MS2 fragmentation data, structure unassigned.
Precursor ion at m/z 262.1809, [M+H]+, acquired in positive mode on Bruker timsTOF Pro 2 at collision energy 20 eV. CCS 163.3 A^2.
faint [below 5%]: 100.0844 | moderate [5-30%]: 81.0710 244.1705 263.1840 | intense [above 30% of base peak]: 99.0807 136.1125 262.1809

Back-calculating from [M+H]+, 262.1809 - 1.0073 yields a neutral mass of 261.1736 Da.
5 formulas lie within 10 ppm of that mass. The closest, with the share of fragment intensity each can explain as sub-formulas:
C9H23N7S +0.2 ppm, 90%
C13H24FNO3 -1.5 ppm, 74%
C16H23NO2 +2.9 ppm, 94%
C11H24ClN5 +6.1 ppm, 71%
C9H20FN7O +8.8 ppm, 94%
Coverage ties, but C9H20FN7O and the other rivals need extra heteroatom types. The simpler C16H23NO2 is right (+2.9 ppm; RDBE 6).
Fragment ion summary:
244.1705 C16H22NO+, loss of water (H2O)
136.1125 C9H14N+, loss of C7H10O2
99.0807 C6H11O+, loss of C10H13NO
81.0710 C6H9+, loss of C10H15NO2
Likely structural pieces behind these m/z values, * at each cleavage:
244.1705 *CCC(C)CC(*)C(=O)Nc1c(C)cc(C)cc1C
136.1125 *Nc1c(C)cc(C)cc1C
99.0807 *C1CC(C)CCO1
Confirmed: c1(NC(=O)C2CC(C)CCO2)c(C)cc(C)cc1C (C16H23NO2).
